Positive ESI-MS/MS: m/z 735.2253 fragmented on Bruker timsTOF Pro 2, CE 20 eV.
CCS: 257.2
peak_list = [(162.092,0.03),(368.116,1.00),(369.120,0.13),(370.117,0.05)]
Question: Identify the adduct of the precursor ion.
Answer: [2M+H]+
Question: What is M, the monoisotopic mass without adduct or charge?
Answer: 367.1088
Question: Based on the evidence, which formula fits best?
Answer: C20H18ClN3O2
Question: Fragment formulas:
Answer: 368.116 C20H19ClN3O2+, 162.092 C10H12NO+
Question: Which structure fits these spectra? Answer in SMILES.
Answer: O=C(NC1CCCOC1c1ccncc1)c1ccc(Cl)c2ncccc12
